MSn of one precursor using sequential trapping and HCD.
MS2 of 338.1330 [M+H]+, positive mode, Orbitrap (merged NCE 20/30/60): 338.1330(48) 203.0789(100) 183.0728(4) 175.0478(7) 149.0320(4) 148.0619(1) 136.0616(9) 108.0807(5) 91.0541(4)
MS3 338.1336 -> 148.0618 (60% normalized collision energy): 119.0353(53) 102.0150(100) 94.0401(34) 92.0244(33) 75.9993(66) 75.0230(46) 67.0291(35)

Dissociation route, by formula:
C14H15F3N7+ -(C8H9F3N2)-> C6H6N5+
1. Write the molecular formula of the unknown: C14H14F3N7
2. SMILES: c1nc(NCc2nc(C(F)(F)F)n3c2CCCC3)c2[nH]cnc2n1
